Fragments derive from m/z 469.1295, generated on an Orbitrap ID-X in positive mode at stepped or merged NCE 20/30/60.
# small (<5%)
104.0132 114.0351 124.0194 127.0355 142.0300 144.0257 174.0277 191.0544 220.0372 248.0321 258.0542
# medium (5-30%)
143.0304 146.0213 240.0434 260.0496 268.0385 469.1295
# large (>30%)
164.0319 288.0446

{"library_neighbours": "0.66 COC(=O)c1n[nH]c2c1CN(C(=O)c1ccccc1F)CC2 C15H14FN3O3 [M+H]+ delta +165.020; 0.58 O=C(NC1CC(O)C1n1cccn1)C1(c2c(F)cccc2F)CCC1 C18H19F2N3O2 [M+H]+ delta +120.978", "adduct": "[M+H]+", "formula": "C21H17F5N4O3", "smiles": "CN1CCCn2c1cc(OCc1cc(F)c(Oc3ccc(C(F)(F)F)nc3)c(F)c1)nc2=O", "name": "Lp-PLA2-IN-1"}
